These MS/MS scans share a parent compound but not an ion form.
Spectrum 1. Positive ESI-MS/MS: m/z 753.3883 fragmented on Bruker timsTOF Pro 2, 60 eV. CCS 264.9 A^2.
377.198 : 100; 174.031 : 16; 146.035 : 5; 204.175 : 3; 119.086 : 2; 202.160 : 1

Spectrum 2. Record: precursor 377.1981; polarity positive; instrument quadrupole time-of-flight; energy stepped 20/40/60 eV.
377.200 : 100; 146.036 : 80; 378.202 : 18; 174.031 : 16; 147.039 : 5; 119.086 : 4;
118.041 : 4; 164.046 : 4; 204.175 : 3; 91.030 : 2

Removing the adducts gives 376.1905 from 753.3883 as [2M+H]+; 376.1908 from 377.1981 as [M+H]+.
Elemental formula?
C22H24N4O2
Main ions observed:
from the [M+H]+ precursor, 204.175 C14H22N+, 174.031 C8H4N3O2+, 146.036 C7H4N3O+, 119.086 C9H11+, 118.041 C6H4N3+
Report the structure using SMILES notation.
Cc1ccc(CC2CCN(C(=O)c3cc4c(=O)[nH]cnc4cn3)CC2)cc1C
